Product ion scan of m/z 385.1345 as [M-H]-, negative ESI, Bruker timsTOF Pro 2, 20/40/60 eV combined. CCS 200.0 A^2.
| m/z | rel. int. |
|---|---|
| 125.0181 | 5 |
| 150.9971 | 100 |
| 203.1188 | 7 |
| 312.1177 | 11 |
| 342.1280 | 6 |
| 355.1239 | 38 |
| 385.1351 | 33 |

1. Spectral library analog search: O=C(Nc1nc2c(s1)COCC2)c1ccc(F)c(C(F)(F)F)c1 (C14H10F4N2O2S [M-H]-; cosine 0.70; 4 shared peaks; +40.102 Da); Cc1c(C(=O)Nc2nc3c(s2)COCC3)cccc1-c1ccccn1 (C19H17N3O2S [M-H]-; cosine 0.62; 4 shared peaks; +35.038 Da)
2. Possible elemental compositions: C11H24ClFN8O2S (+0.6 ppm), C19H22N4O3S (+1.3 ppm), C18H26O7S (+4.8 ppm); 121 CHNOPSFCl formulas within 10 ppm
3. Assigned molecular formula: C19H22N4O3S
4. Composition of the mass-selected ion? C19H21N4O3S-
5. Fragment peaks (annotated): 355.1239 C18H19N4O2S-; 342.1280 C18H20N3O2S-; 312.1177 C17H18N3OS-; 203.1188 C12H15N2O-; 150.9971 C6H3N2OS-; 125.0181 C5H5N2S-
6. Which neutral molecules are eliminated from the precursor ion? CH2O (formaldehyde) to 355.1239; CHNO (isocyanic acid) to 342.1280
7. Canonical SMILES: s1c(NC(=O)N2CCC(C(N)=O)(c3ccccc3)CC2)nc2c1COCC2
